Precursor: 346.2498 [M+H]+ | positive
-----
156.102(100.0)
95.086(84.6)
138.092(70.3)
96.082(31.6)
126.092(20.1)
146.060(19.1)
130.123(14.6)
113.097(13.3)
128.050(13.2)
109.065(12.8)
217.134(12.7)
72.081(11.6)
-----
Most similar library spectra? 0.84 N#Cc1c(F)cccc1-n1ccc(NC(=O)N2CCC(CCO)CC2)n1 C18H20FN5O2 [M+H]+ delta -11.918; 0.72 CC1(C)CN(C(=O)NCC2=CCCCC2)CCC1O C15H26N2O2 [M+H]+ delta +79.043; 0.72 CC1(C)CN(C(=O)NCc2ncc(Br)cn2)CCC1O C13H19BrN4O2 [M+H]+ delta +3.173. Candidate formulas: C20H31N3O2 (+2.6 ppm), C15H32ClN7 (+5.1 ppm), C13H28FN9O (+7.1 ppm), C25H31N (-9.1 ppm), C18H30F3N3 (+9.7 ppm); 14 CHNOPSFCl formulas within 10 ppm. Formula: C20H31N3O2. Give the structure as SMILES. O=C(NCC(c1ccccc1)N1CCCC1)N1CCC(CCO)CC1. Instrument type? Bruker timsTOF Pro 2. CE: 40 eV. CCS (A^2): 190.9.
